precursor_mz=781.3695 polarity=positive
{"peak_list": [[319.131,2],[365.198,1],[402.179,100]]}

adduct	[2M+Na]+
formula	C22H25N3O3
precursor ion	C44H50N6NaO6+
fragments	402.179 C22H25N3NaO3+
smiles	c1ccc(C(CC(=O)N2CCC(C(N)=O)CC2)NC(=O)c2ccccc2)cc1
name	1-[3-phenyl-3-(phenylformamido)propanoyl]piperidine-4-carboxamide
instrument	Bruker timsTOF Pro 2
collision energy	40 eV
ccs	274.6
